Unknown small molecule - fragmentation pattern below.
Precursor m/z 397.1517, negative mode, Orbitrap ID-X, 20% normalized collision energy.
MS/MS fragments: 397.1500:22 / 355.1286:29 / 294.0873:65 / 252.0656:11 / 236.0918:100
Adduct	[M-H]-
Formula	C20H22N4O5
Name	Camostat Mesilate
Smiles	CN(C)C(=O)COC(=O)Cc1ccc(OC(=O)c2ccc(N=C(N)N)cc2)cc1
